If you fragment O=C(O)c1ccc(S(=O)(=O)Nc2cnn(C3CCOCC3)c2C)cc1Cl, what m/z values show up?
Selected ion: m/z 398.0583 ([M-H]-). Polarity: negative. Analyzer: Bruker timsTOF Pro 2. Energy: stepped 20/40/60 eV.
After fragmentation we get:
minor, below 5%	94.9959,233.0263
intermediate, 5-30%	138.9853 [C6H3O2S-],174.9621 [C6H4ClO2S-],354.0669 [C15H17ClN3O3S-],398.0567 [C16H17ClN3O5S-]
dominant, above 30% of base peak	318.0912 [C15H16N3O3S-]
